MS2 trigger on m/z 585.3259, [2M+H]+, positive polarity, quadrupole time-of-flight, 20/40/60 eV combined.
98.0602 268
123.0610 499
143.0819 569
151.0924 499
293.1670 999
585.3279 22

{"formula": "C16H21FN2O2", "precursor_ion": "C32H43F2N4O4+", "groups": "amide, lactam, benzene ring, aryl fluoride", "smiles": "CCC(NC(=O)C1CCCC(=O)N1)c1ccc(C)c(F)c1"}
